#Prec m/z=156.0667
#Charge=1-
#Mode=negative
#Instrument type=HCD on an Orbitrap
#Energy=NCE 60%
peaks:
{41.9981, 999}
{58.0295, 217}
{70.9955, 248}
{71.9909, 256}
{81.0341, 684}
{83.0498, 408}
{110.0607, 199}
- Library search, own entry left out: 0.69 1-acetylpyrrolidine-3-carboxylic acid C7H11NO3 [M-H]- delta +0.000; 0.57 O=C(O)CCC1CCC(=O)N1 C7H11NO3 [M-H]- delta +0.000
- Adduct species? [M-H]-
- Formula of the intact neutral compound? C7H11NO3
- Candidate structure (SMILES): O=C1CCCCC(C(=O)O)N1
- Record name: 7-oxoazepane-2-carboxylic acid
